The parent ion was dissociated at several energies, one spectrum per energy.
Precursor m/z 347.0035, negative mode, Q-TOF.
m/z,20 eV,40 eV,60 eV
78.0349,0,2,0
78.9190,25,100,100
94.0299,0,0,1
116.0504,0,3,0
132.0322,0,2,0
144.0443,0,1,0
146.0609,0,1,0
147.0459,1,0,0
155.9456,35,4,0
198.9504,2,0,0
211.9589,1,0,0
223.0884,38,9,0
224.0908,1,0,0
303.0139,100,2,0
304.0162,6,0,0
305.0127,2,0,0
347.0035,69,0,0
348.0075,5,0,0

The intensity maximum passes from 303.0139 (C14H12BrN2O-) at low energy to 78.9190 (Br-) at high energy.
Question: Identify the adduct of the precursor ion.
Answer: [M-H]-
Question: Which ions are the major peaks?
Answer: 303.0139 C14H12BrN2O-; 223.0884 C14H11N2O-; 155.9456 C5H3BrN-; 78.9190 Br-
Question: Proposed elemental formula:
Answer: C15H13BrN2O3
Question: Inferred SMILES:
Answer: O=C(NC(Cc1ccccc1)C(=O)O)c1cncc(Br)c1
Question: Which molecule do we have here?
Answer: (2R)-2-[(5-bromopyridin-3-yl)formamido]-3-phenylpropanoic acid
